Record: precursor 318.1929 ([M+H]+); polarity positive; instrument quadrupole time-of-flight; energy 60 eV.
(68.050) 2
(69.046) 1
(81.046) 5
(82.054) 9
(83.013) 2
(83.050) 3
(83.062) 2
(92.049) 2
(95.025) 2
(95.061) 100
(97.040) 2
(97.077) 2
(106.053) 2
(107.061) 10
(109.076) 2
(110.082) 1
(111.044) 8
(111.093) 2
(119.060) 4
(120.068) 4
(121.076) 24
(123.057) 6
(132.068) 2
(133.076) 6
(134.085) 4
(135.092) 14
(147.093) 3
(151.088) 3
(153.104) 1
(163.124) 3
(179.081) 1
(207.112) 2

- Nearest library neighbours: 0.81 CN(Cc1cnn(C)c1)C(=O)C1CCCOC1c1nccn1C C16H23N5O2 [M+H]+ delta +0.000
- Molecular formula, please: C16H23N5O2
- What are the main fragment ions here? 135.092 C8H11N2+; 133.076 C8H9N2+; 123.057 C6H7N2O+; 121.076 C7H9N2+; 111.044 C6H7O2+; 107.061 C6H7N2+; 95.061 C5H7N2+; 82.054 C4H6N2+
- Determine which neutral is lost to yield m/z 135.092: C8H13N3O2
- Molecular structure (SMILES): CCn1ccnc1C1OCCCC1C(=O)NCc1cncn1C
- What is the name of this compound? (2R,3R)-2-(1-ethyl-1H-imidazol-2-yl)-N-[(1-methyl-1H-imidazol-5-yl)methyl]oxane-3-carboxamide
